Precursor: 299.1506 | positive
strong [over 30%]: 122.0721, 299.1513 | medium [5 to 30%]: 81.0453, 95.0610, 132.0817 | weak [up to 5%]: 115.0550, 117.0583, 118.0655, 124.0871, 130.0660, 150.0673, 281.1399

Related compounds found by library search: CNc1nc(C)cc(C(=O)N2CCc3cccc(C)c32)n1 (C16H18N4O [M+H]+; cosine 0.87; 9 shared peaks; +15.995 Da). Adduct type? [M+H]+. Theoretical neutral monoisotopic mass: 298.1430. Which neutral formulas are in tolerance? C13H27FO2S2 (-1.1 ppm), C16H18N4O2 (+1.2 ppm), C15H23ClN2O2 (-5.0 ppm); 27 CHNOPSFCl formulas within 10 ppm. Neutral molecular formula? C16H18N4O2. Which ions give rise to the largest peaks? 132.0817 C9H10N+, 122.0721 C6H8N3+, 118.0655 C8H8N+, 117.0583 C8H7N+, 95.0610 C5H7N2+. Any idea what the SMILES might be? CNc1nc(C)cc(C(=O)N2CC(CO)c3ccccc32)n1. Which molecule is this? {1-[6-methyl-2-(methylamino)pyrimidine-4-carbonyl]-2,3-dihydro-1H-indol-3-yl}methanol. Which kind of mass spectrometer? Bruker timsTOF Pro 2. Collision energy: stepped 20/40/60 eV. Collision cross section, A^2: 176.5.
